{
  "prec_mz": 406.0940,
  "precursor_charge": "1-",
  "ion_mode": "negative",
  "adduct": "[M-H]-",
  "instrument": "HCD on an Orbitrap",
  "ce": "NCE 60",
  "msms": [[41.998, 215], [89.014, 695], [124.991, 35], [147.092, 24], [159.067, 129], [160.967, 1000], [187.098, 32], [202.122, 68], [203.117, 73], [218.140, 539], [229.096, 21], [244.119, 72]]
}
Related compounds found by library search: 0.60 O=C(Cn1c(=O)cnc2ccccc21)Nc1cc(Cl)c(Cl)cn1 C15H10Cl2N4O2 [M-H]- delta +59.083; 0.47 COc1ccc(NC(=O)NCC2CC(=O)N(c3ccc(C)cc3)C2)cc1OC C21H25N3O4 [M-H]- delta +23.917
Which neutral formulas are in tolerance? C11H22FN3O10S (+0.7 ppm), C17H19Cl2N7O (-3.8 ppm), C15H26Cl2F2NO3P (+4.3 ppm), C14H28Cl2NO6P (-4.6 ppm), C11H25N3O9S2 (-4.8 ppm); 90 CHNOPSFCl formulas within 5 ppm
Give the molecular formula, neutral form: C17H19Cl2N7O
Annotated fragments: 218.140 C11H16N5-, 160.967 C5H3Cl2N2-, 89.014 C5HN2-
Lost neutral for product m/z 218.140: C6H2Cl2N2O
Please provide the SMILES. Cc1nn(C)c2nc(NNC(=O)Nc3cc(Cl)nc(Cl)c3)cc(C(C)C)c12
